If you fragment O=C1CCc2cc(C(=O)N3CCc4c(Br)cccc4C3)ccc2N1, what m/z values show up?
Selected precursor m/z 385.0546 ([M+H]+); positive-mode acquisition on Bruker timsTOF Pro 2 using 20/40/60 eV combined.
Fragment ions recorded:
#Peak m/z,rel_int,ion
91.055,4,C7H7+
104.050,3,C7H6N+
116.062,11,C9H8+
117.059,5,C8H7N+
118.065,18,C8H8N+
146.060,16,C9H8NO+
159.068,14,C10H9NO+
174.056,100,C10H8NO2+
237.987,3,C10H9BrNO+
385.055,75,C19H18BrN2O2+
